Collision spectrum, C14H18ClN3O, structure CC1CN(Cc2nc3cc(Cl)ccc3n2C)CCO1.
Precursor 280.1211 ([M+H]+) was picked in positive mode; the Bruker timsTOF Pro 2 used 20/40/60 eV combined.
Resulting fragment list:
mass,I,annotation
70.065,4.4,C4H8N+
84.081,7.7,C5H10N+
96.081,4.2,C6H10N+
99.068,2.7,C5H9NO+
114.092,100.0,C6H12NO+
137.003,2.1,
144.068,2.4,C9H8N2+
179.037,31.2,C9H8ClN2+
280.122,24.0,C14H19ClN3O+
Ion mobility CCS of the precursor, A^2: 166.8
